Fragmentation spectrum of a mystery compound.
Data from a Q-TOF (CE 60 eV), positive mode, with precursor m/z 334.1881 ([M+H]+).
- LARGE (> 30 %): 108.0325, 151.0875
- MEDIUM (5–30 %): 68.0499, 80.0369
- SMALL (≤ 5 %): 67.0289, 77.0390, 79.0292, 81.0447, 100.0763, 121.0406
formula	C16H23N5O3
smiles	COC1CC(c2nc(C)no2)N(C(=O)c2cc(CC(C)C)n[nH]2)C1
